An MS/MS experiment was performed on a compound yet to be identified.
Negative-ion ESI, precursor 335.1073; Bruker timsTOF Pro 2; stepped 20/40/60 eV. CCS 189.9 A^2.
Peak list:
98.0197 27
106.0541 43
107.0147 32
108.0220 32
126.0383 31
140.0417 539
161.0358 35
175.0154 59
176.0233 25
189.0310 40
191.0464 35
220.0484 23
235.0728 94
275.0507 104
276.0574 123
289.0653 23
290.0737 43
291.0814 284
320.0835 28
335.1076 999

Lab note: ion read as [M-H]-, so M = 335.1073 + 1.0073 = 336.1146 Da.
Taking C16H20N2O4S from the 75 candidates at 10 ppm (+0.6 ppm error, RDBE 8).
Interpreting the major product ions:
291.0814 C14H15N2O3S-, loss of C2H4O
290.0737 C14H14N2O3S-, loss of C2H5O
276.0574 C13H12N2O3S-, loss of C3H7O
275.0507 C13H11N2O3S-, loss of C3H8O
140.0417 C6H8N2S-, loss of C10H11O4
126.0383 C6H8NS-, loss of C10H11NO4
Product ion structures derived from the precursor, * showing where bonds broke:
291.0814 *Oc1cc(C(=O)Nc2nc(CC)c(C)s2)ccc1OC
290.0737 *Oc1cc(C(=O)Nc2nc(CC)c(C)s2)ccc1OC
140.0417 *Nc1nc(CC)c(C)s1
126.0383 *c1nc(CC)c(C)s1
The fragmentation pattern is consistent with c1cc(C(=O)Nc2nc(CC)c(C)s2)cc(OCCO)c1OC, formula C16H20N2O4S.
